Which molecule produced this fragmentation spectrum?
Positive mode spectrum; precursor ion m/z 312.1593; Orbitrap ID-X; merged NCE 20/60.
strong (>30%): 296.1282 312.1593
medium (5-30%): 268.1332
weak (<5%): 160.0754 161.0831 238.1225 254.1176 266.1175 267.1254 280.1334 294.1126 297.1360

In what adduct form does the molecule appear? [M+H]+
What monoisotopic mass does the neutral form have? 311.1521
Write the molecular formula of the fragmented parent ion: C19H22NO3+
Peak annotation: 296.1282 C18H18NO3+, 268.1332 C17H18NO2+
What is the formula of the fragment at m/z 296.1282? C18H18NO3+
What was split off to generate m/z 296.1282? CH4
Q: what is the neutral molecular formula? C19H21NO3
double_bond_equivalents: 10
Which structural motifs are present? methoxy, benzene ring
Structure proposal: COc1ccc2c(c1)CCN=C2Cc1ccc(OC)c(OC)c1
